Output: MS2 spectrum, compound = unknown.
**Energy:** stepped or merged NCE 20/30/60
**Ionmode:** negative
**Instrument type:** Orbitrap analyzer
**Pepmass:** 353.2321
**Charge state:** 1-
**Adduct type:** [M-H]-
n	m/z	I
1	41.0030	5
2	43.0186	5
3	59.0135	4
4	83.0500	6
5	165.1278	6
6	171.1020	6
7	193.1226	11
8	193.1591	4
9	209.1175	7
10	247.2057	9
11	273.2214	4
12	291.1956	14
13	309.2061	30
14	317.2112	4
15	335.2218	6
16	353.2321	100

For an [M-H]- ion, the uncharged species has mass 353.2321 + 1.0073 = 354.2394 Da.
My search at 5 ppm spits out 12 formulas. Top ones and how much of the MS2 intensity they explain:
C14H35N4O4P -0.6 ppm, 66%
C13H31FN6O4 +0.8 ppm, 66%
C15H35ClN4O3 -1.1 ppm, 45%
C18H36F2O2S -2.9 ppm, 72%
C20H34O5 -3.5 ppm, 97%
For C20H34O5, m/z 273.2214 corresponds to C19H29O-; C18H36F2O2S offers no such fragment.
Most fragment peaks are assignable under C20H34O5, so it is kept (-3.5 ppm, RDBE 4).
Working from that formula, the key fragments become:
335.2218 C20H31O4-, loss of water (H2O)
309.2061 C18H29O4-, loss of C2H4O
291.1956 C18H27O3-, loss of C2H6O2
247.2057 C17H27O-, loss of C3H6O4
209.1175 C12H17O3-, loss of C8H16O2
193.1226 C12H17O2-, loss of C8H16O3
171.1020 C9H15O3-, loss of C11H18O2
165.1278 C11H17O-, loss of C9H16O4
83.0500 C5H7O-, loss of C15H26O4
Matched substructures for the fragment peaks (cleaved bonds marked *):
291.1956 *CCCC=CCC1C(O)CC(O)C1C=CC(O)CCCC*
193.1226 *C=CC1C(O)CC(O)C1CC=CCC*
83.0500 *C=CC(O)CC*
Isolated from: Larix sibirica, Homo sapiens, Allium sativum, among others
Identified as (Z)-7-[(1R,3R,5S)-3,5-dihydroxy-2-[(E,3S)-3-hydroxyoct-1-enyl]cyclopentyl]hept-5-enoic acid (C20H34O5); SMILES: CCCCCC(O)C=CC1C(O)CC(O)C1CC=CCCCC(=O)O
